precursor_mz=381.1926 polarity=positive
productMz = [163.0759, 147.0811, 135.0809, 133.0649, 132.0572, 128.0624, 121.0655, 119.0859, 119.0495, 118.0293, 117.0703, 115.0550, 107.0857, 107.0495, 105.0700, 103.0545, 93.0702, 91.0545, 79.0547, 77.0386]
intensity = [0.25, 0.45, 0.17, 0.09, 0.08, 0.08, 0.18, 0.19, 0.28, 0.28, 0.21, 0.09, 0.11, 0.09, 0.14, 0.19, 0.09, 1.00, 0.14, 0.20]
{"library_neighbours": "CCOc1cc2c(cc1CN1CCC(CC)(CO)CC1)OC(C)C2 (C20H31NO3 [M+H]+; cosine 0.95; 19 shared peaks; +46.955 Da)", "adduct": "[M+H]+", "candidate_formulas": "C21H24N4O3 (+1.3 ppm), C21H29FO3S (+8.4 ppm), C11H28N10OS2 (-9.4 ppm); 68 CHNOPSFCl formulas within 10 ppm", "formula": "C21H24N4O3", "precursor_ion": "C21H25N4O3+", "fragments": "163.0759 C10H11O2+; 147.0811 C10H11O+; 119.0859 C9H11+; 119.0495 C8H7O+; 117.0703 C9H9+; 103.0545 C8H7+; 91.0545 C7H7+; 77.0386 C6H5+", "smiles": "CCOc1cc2c(cc1CNC(=O)c1ccc3c(c1)nnn3CC)OC(C)C2", "instrument": "Bruker timsTOF Pro 2", "collision_energy": "60 eV", "ccs": "201.3"}
